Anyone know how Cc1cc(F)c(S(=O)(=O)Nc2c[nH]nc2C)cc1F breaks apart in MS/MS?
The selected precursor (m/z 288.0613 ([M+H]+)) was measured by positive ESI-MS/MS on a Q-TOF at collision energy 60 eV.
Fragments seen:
strong (>30%): 127.036 [C7H5F2+] 96.056
medium (5-30%): 107.029 [C7H4F+] 101.020 95.029 [C6H4F+] 83.030 69.045 [C3H5N2+]
